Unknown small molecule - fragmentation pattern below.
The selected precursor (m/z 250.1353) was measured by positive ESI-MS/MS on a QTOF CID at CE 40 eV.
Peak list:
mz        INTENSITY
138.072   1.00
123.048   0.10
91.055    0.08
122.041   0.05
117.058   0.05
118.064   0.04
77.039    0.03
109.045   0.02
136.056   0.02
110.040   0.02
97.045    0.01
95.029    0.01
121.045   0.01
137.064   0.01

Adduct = [M+H]+
Formula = C13H16FN3O
Smiles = CC(C)c1nnc(CN(C)c2ccccc2F)o1
